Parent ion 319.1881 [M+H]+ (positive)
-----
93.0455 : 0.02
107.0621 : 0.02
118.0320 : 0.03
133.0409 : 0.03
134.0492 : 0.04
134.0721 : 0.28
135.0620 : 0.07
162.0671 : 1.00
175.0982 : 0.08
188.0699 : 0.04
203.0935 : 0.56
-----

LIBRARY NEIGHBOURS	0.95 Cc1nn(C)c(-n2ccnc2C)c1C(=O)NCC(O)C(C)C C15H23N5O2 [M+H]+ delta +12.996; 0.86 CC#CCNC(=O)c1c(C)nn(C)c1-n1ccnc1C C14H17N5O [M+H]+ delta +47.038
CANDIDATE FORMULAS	C15H22N6O2 (+1.3 ppm), C10H23ClN10 (+3.9 ppm), C12H26N6O2S (-9.3 ppm); 24 CHNOPSFCl formulas within 10 ppm
FORMULA	C15H22N6O2
FRAGMENTS	203.0935 C10H11N4O+, 175.0982 C9H11N4+
SMILES	n1c(C)c(C(=O)N(CC(N)=O)C(C)C)c(-n2ccnc2C)n1C
INSTRUMENT	Bruker timsTOF Pro 2
COLLISION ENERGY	40 eV
CCS	171.4
